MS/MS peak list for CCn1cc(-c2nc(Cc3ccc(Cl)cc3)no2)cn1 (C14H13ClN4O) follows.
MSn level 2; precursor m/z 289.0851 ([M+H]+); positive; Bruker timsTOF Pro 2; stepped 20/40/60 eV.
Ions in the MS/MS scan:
| m/z | rel. int. | ion |
|---|---|---|
| 125.015 | 999 | C7H6Cl+ |
| 123.055 | 823 |  |
| 95.024 | 621 |  |
| 89.039 | 176 | C7H5+ |
| 289.085 | 132 | C14H14ClN4O+ |
| 99.000 | 80 |  |
CCS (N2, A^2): 168.4
